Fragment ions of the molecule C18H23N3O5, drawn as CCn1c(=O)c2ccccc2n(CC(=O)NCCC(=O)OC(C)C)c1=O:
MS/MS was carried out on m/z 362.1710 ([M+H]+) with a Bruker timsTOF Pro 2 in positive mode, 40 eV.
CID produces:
267.072 76
232.084 29
232.078 37
207.102 46
203.087 27
203.083 177
132.046 1000
77.039 39
